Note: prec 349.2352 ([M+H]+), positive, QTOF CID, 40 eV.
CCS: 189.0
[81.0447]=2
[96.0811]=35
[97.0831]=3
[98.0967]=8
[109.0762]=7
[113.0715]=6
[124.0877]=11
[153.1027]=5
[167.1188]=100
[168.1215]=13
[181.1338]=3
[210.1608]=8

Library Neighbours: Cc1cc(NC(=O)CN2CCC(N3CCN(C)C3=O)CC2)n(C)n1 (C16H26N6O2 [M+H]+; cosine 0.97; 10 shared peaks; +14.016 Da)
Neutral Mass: 348.2274
Candidate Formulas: C17H28N6O2 (+1.6 ppm), C22H33FS (-2.2 ppm), C16H33ClN4O2 (-3.7 ppm), C22H30F2O (+4.2 ppm), C22H28N4 (-10.0 ppm); 24 CHNOPSFCl formulas within 10 ppm
Formula: C17H28N6O2
Fragments: 210.1608 C11H20N3O+, 167.1188 C9H15N2O+, 124.0877 C6H10N3+, 98.0967 C6H12N+, 96.0811 C6H10N+
Smiles: CCN1CCN(C2CCN(CC(=O)Nc3cc(C)nn3C)CC2)C1=O
